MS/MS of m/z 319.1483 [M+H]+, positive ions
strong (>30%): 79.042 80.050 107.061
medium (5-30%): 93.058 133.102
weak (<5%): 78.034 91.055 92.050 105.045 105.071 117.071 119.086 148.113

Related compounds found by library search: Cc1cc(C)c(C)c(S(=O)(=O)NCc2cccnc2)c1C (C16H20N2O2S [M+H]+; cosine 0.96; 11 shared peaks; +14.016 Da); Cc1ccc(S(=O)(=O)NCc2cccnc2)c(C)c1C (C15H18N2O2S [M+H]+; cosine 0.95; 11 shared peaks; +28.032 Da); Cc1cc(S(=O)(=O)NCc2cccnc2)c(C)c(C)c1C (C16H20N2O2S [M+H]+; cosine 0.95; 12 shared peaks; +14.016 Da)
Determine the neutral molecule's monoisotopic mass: 318.1402
Provide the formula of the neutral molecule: C17H22N2O2S
Composition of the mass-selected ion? C17H23N2O2S+
Structure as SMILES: Cc1c(C)c(C)c(S(=O)(=O)NCc2cccnc2)c(C)c1C
Instrument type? Bruker timsTOF Pro 2
Which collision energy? 60 eV
Collision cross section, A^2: 180.7
